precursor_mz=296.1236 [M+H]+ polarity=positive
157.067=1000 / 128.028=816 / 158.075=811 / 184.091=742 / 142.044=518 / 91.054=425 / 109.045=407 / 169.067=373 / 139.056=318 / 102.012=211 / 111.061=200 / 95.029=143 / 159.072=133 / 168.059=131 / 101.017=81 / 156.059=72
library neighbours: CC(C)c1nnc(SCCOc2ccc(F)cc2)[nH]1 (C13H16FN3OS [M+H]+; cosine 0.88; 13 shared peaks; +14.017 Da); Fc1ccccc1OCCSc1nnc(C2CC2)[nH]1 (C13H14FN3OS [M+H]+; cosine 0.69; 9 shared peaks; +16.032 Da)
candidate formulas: C11H19F2N3O2S (-1.0 ppm), C14H18FN3OS (+2.9 ppm), C12H22ClNO5 (-7.9 ppm), C11H22FN3OS2 (-8.5 ppm); 29 CHNOPSFCl formulas within 10 ppm
formula: C14H18FN3OS
smiles: c1(OCCSc2nnc(C(C)(C)C)[nH]2)ccccc1F
instrument: Bruker timsTOF Pro 2
collision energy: 40 eV
ccs: 166.3
